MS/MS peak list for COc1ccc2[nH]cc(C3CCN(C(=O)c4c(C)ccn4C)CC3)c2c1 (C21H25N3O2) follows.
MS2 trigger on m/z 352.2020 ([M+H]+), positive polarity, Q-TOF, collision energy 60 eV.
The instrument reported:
S (over 30%)	122.061 [C7H8NO+], 158.061 [C10H8NO+], 173.084 [C11H11NO+]
M (5 to 30%)	67.055 [C5H7+], 77.039 [C6H5+], 78.034 [C5H4N+], 93.058 [C6H7N+], 94.065 [C6H8N+], 130.066 [C9H8N+], 145.054 [C9H7NO+], 154.066 [C11H8N+], 155.074 [C11H9N+], 160.076 [C10H10NO+], 184.076 [C12H10NO+], 186.092 [C12H12NO+]
W (up to 5%)	132.045 [C8H6NO+]
CCS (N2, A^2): 190.3
